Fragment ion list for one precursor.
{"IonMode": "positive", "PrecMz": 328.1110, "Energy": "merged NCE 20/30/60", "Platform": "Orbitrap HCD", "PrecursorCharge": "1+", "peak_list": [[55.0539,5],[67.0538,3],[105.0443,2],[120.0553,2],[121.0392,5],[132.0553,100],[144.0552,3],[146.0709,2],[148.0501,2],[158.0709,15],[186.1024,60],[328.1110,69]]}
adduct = [M+H]+
formula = C17H17N3O2S
smiles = N#Cc1cccc(N2CCC(S(=O)(=O)c3ccccc3)CC2)n1
